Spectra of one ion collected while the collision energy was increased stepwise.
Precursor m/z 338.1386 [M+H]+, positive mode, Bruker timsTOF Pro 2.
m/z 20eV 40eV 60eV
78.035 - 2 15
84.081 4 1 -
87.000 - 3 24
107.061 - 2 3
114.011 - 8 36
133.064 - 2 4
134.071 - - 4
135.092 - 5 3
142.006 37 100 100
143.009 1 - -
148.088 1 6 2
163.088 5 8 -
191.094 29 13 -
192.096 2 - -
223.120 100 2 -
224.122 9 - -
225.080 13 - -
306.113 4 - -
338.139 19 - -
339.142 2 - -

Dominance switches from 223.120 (C10H15N4O2+) to 142.006 (C6H5ClNO+) across the collision energy range.
Question: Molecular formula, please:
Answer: C15H20ClN5O2
Question: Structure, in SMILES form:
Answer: c1c(Cl)cn(C)c1C(=O)N1CCCCC1c1nc(COC)n[nH]1
Question: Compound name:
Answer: 1-(4-chloro-1-methyl-1H-pyrrole-2-carbonyl)-2-[3-(methoxymethyl)-1H-1,2,4-triazol-5-yl]piperidine
